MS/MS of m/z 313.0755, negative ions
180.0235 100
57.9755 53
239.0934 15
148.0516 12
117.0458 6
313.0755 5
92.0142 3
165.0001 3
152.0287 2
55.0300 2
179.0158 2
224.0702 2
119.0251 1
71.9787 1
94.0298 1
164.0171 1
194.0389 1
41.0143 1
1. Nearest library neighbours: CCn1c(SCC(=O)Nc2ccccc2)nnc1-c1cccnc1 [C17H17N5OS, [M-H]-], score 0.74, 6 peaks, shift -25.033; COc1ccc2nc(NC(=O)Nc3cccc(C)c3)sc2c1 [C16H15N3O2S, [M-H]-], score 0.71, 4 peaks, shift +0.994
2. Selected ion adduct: [M-H]-
3. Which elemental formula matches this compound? C15H14N4O2S
4. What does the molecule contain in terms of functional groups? amide; thioether; benzene ring; furan
5. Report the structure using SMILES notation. c1ccc(NC(=O)CSc2nnc(-c3ccco3)n2C)cc1
6. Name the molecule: 2-{[5-(furan-2-yl)-4-methyl-4H-1,2,4-triazol-3-yl]sulfanyl}-N-phenylacetamide
7. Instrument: Orbitrap ID-X, MSn scans merged into one pseudo-MS2
8. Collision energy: NCE 20/30/40/60 merged
